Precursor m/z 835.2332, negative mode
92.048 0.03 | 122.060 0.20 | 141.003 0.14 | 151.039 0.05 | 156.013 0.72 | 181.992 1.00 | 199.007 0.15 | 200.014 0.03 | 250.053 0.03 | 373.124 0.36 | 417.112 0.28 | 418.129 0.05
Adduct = [2M-H]-
Formula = C20H22N2O6S
Groups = ester; amide; phenol; methoxy; sulfonamide; benzene ring; piperidine
Smiles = COC(=O)c1ccccc1S(=O)(=O)N1CCC(C(=O)Nc2cccc(O)c2)CC1
Instrument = Bruker timsTOF Pro 2
Collision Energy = 60 eV
Ccs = 264.9
